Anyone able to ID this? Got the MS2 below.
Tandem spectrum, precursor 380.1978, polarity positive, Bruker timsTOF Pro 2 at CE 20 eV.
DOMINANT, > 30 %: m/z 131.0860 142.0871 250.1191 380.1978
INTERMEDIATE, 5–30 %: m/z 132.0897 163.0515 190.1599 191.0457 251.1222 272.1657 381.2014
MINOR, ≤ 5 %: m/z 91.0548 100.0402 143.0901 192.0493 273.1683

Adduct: [M+H]+
Neutral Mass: 379.1896
Precursor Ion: C22H26N3O3+
Fragments: 250.1191 C12H16N3O3+; 191.0457 C9H7N2O3+; 190.1599 C13H20N+; 163.0515 C8H7N2O2+; 131.0860 C10H11+
Diagnostic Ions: 91.0548 = benzyl/tropylium
Formula: C22H25N3O3
Rdbe: 12
Groups: amide; benzene ring; furan
Smiles: CCCN(C(=O)CCc1nc(-c2ccoc2)no1)C1CCc2ccccc2C1
